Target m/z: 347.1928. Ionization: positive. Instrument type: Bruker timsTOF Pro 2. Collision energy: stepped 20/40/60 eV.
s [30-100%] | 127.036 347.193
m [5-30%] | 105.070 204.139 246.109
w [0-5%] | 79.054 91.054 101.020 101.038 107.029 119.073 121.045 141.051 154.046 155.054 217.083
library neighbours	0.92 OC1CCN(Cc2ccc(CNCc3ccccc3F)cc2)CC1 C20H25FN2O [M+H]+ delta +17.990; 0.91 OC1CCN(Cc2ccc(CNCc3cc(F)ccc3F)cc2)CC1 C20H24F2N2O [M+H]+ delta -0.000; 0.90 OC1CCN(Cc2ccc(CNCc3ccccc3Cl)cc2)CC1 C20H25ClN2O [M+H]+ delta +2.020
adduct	[M+H]+
neutral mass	346.1857
candidate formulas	C20H24F2N2O (-0.4 ppm), C10H22F4N8O (+0.7 ppm), C12H23FN8O3 (-6.3 ppm), C10H28ClFN8S (+7.2 ppm), C16H30ClF3O2 (-9.0 ppm); 39 CHNOPSFCl formulas within 10 ppm
formula	C20H24F2N2O
fragments	246.109 C15H14F2N+, 204.139 C13H18NO+, 127.036 C7H5F2+
smiles	N(Cc1ccc(CN2CCC(O)CC2)cc1)Cc1ccc(F)cc1F
